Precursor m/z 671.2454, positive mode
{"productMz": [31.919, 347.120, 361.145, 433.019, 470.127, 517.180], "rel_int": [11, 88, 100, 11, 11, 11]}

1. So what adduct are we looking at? [2M+Na]+
2. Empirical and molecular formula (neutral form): C16H18F2N2O3
3. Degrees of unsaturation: 8
4. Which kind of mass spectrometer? Bruker timsTOF Pro 2
5. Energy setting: 20 eV
6. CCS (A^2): 233.7
